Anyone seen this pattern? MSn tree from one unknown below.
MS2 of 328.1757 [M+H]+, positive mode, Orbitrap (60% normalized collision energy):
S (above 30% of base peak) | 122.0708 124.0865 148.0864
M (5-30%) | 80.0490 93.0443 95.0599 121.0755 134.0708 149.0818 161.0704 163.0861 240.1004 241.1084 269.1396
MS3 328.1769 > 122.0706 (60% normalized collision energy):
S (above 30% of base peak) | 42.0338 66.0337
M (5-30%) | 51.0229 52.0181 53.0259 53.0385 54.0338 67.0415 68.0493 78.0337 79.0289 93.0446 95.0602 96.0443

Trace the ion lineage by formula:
C17H22N5O2+ -(C11H14N2O2)-> C6H8N3+
1. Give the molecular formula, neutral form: C17H21N5O2
2. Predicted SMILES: Cc1ccc(N2CC(N(C)C(=O)c3noc4c3CCCC4)C2)nn1
